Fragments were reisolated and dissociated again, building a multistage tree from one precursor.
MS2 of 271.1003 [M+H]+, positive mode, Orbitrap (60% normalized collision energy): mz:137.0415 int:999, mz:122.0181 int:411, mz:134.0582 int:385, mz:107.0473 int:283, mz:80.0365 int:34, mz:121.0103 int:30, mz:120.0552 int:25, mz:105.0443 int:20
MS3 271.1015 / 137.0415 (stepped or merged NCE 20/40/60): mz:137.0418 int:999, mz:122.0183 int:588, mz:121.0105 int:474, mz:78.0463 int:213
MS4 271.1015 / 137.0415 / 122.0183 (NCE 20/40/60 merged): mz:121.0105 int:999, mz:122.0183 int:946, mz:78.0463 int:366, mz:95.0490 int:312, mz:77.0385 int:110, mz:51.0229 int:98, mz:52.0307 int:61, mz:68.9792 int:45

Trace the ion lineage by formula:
C14H15N4S+, minus C6H6N4 gives C8H9S+, minus CH3 gives C7H6S+
FORMULA	C14H14N4S
SMILES	CSc1ccc(CNc2cnc3[nH]ncc3c2)cc1
